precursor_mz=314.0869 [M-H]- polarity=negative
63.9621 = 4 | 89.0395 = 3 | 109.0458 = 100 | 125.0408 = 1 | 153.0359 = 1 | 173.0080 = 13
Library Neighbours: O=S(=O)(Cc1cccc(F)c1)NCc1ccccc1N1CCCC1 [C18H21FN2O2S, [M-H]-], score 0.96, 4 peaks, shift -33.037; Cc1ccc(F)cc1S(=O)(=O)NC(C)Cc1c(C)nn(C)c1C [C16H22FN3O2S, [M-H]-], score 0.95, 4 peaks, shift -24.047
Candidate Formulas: C14H18FNO4S (+0.4 ppm), C12H20F3NOS2 (+1.1 ppm), C8H22N5O2PS2 (-3.4 ppm), C9H22ClN5OS2 (-4.0 ppm); 24 CHNOPSFCl formulas within 5 ppm
Formula: C14H18FNO4S
Rdbe: 6
Smiles: Cc1cc(F)ccc1S(=O)(=O)N1CCC(C)CC1C(=O)O
Instrument: Orbitrap ID-X
Collision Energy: 60% (normalized)
